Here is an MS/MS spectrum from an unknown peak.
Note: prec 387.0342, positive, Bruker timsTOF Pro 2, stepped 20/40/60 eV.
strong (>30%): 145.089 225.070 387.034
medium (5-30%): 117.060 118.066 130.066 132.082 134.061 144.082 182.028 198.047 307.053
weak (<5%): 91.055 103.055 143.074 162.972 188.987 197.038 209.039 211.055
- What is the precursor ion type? [M+H]+
- Neutral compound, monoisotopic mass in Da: 386.0259
- Precursor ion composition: C16H17Cl2N2O3S+
- Fragment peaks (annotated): 225.070 C10H13N2O2S+; 145.089 C10H11N+; 144.082 C10H10N+; 132.082 C9H10N+; 130.066 C9H8N+
- Which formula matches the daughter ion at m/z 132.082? C9H10N+
- Name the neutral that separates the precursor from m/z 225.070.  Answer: C6H4Cl2O
- Molecular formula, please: C16H16Cl2N2O3S
- RDB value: 9
- Predicted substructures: aniline nitrogen; sulfonamide; benzene ring; aryl chloride
- Proposed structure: NS(=O)(=O)c1ccc2c(c1)CCN2CCOc1c(Cl)cccc1Cl
